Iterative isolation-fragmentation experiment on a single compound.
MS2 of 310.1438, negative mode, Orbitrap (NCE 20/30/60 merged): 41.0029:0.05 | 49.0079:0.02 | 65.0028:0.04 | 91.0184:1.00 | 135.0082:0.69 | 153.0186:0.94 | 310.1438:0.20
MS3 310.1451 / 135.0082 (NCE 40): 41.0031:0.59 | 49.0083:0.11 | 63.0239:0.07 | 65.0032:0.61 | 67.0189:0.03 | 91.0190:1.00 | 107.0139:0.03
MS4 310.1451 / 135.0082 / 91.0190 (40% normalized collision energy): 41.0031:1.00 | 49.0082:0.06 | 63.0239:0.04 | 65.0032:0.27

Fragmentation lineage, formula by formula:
C19H20NO3-, minus C12H17N gives C7H3O3-, minus CO2 gives C6H3O-
Adduct	[M-H]-
Formula	C19H21NO3
Smiles	O=C(c1ccc(O)cc1O)N1CCCCC1Cc1ccccc1
